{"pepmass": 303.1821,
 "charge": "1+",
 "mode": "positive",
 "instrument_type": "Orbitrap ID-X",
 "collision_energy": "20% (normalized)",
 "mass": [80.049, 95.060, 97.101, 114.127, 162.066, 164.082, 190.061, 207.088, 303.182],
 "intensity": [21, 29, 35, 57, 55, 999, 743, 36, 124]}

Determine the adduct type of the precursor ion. [M+H]+
Mass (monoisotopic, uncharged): 302.1743
Identify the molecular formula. C16H22N4O2
Fragment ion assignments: 207.088 C9H11N4O2+; 190.061 C9H8N3O2+; 164.082 C8H10N3O+; 162.066 C8H8N3O+; 114.127 C7H16N+
Structure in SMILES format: c1ccc(C(=O)NC2CCCCCC2)n1Cc1noc(C)n1
